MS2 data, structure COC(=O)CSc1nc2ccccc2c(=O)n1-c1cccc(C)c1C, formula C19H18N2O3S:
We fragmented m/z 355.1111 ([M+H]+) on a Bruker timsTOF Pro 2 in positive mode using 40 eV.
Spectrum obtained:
ion at 323.0849, 26
ion at 295.0906, 36
ion at 281.0748, 6
ion at 267.0593, 15
ion at 263.1179, 7
ion at 249.1030, 31
ion at 234.0795, 30
ion at 192.0119, 6
ion at 176.0538, 7
ion at 163.0454, 6
ion at 162.0014, 7
ion at 160.0763, 17
ion at 149.0428, 7
ion at 148.0221, 51
ion at 147.0559, 8
ion at 132.0449, 100
Collision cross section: 180.3
